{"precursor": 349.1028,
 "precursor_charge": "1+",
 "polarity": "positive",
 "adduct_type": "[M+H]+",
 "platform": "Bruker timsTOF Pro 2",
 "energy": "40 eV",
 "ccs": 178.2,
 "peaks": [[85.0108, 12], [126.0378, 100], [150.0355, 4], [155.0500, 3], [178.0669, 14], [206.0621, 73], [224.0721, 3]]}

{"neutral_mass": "348.0944", "precursor_ion": "C17H18FN2O3S+", "fragments": "224.0721 C11H11FNO3+, 206.0621 C11H9FNO2+, 178.0669 C10H9FNO+, 155.0500 C8H8FO2+, 150.0355 C8H5FNO+, 126.0378 C6H8NS+", "formula": "C17H17FN2O3S", "rdbe": "10", "groups": "ester; lactam; benzene ring; thiazole; aryl fluoride", "smiles": "C1CCC(=O)N1c1ccc(F)c(C(=O)OCc2sc(C)nc2C)c1"}
